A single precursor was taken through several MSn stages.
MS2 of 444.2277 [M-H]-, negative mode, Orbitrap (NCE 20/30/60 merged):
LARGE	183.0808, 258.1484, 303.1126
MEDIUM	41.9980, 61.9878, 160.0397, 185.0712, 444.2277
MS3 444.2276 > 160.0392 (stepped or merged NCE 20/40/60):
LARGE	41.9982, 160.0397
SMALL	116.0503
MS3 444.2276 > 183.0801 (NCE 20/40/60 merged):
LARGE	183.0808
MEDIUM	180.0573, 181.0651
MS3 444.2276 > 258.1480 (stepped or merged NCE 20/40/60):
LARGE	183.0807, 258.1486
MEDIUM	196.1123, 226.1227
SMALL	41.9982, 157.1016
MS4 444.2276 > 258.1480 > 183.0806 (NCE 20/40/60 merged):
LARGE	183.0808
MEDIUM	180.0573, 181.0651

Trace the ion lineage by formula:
C27H30N3O3- -(C18H24N2O)-> C9H6NO2-
C27H30N3O3- -(C11H10N2O)-> C16H20NO2- -(C3H9NO)-> C13H11O-
Which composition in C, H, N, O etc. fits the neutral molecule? C27H31N3O3
Propose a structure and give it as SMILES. COCCN1C(=O)c2ccccc2C(C(=O)NCCc2c[nH]c3ccccc23)C12CCCC2
